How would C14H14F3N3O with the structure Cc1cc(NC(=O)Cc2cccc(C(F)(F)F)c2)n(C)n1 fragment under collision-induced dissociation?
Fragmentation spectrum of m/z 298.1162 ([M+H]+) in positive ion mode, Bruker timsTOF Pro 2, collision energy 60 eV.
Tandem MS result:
68.049 (11)  95.060 (30)(C5H7N2+)  96.057 (28)  97.064 (100)  109.045 (74)(C7H6F+)  112.087 (85)(C5H10N3+)  119.029 (14)(C8H4F+)  159.042 (97)(C8H6F3+)
Ion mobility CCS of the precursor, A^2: 166.7
